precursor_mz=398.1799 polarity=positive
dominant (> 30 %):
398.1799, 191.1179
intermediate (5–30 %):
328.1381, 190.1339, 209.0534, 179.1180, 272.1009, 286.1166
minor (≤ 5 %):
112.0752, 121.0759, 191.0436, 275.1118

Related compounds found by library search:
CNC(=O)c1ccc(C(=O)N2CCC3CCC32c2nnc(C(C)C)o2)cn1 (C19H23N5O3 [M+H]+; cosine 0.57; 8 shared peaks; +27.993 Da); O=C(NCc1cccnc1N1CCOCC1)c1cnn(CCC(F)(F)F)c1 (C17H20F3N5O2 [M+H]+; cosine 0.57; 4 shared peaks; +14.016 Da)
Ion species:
[M+H]+
What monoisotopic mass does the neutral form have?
397.1726
Formula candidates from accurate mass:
C18H22F3N5O2 (+0.2 ppm), C12H24FN7O7 (+1.3 ppm), C20H26ClF2N3O (-1.6 ppm), C15H32ClN5OS2 (-2.7 ppm), C15H28F5NO3S (+4.1 ppm); 43 CHNOPSFCl formulas within 5 ppm
Provide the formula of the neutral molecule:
C18H22F3N5O2
Compute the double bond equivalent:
9
Annotated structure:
CC(C)c1nnc(C23CCC2CCN3C(=O)c2ccn(CCC(F)(F)F)n2)o1
Which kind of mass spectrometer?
Orbitrap ID-X
Collision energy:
NCE 20%
